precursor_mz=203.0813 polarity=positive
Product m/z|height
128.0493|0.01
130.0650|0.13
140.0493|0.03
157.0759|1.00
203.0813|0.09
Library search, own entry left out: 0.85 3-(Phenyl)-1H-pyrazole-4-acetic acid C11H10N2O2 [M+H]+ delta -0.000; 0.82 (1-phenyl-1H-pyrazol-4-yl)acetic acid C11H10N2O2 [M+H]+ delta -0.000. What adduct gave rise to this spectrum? [M+H]+. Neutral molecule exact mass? 202.0742. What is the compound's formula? C11H10N2O2. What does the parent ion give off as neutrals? CH2O2 (formic acid (or H2O + CO)) to 157.0759. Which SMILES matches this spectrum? O=C(O)Cn1ccc(-c2ccccc2)n1. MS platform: Orbitrap ID-X. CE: 30% (normalized).
